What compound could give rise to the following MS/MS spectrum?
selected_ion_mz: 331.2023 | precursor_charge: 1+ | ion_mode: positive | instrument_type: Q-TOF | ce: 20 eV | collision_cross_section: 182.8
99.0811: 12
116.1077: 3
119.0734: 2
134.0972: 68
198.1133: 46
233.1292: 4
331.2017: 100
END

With [M+H]+ as the ion type, we get M = 331.2023 - 1.0073 = 330.1950.
A 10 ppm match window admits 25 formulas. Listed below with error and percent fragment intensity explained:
C12H26N8OS 0.0 ppm, 100%
C19H26N2O3 +2.1 ppm, 100%
C14H27ClN6O +4.7 ppm, 100%
C13H27N6O2P +5.2 ppm, 100%
C12H23FN8O2 +6.7 ppm, 100%
Tie-break: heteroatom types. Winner C19H26N2O3 (+2.1 ppm, RDBE 8); runner-up C12H26N8OS needs more element kinds.
Product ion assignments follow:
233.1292 C13H17N2O2+, loss of C6H10O
198.1133 C10H16NO3+, loss of C9H11N
134.0972 C9H12N+, loss of C10H15NO3
99.0811 C6H11O+, loss of C13H16N2O2
Candidate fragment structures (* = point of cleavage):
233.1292 *NC(=O)C1CC(=O)N(c2ccccc2CC)C1
198.1133 *C(=O)CC(*)C(=O)NC(C)C1CCCO1
134.0972 *CN(*)c1ccccc1CC
99.0811 *C(C)C1CCCO1
The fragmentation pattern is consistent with CCc1ccccc1N1CC(C(=O)NC(C)C2CCCO2)CC1=O, formula C19H26N2O3.
